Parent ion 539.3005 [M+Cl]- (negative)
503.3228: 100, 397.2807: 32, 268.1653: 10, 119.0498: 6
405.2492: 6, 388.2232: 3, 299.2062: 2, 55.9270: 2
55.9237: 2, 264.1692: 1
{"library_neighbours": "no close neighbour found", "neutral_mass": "504.3312", "candidate_formulas": "C27H44N4O5 (-0.1 ppm), C21H45N8O4P (+1.9 ppm), C17H45FN10O4S (-3.8 ppm); 44 CHNOPSFCl formulas within 5 ppm", "formula": "C27H44N4O5", "precursor_ion": "C27H44ClN4O5-", "fragments": "503.3228 C27H43N4O5-; 397.2807 C20H37N4O4-; 268.1653 C13H22N3O3-", "name": "dihexa", "smiles": "CCCCCC(=O)NC(Cc1ccc(O)cc1)C(=O)NC(C(=O)NCCCCCC(N)=O)C(C)CC", "instrument": "Orbitrap ID-X", "collision_energy": "30% (normalized)"}
